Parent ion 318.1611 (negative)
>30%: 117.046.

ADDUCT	[M-H]-
FORMULA	C20H21N3O
RDBE	12
SMILES	O=C(CCn1cnc2ccccc21)Nc1cccc2c1CCCC2
INSTRUMENT	Bruker timsTOF Pro 2
COLLISION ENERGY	40 eV
CCS	195.2
